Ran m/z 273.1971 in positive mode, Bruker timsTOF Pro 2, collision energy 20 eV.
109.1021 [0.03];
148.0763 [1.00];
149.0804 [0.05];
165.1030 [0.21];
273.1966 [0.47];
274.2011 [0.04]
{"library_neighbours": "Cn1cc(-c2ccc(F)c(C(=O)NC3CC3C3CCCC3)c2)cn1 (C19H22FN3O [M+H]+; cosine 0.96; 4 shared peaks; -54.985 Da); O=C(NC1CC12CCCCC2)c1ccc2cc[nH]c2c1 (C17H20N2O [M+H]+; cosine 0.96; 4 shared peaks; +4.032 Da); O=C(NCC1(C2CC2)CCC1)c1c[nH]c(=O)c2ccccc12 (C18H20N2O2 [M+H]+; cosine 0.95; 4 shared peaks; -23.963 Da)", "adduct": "[M+H-H2O]+", "formula": "C17H26N2O2", "smiles": "CC(O)(CNC(=O)c1ccc(N(C)C)cc1)C1CCCC1"}
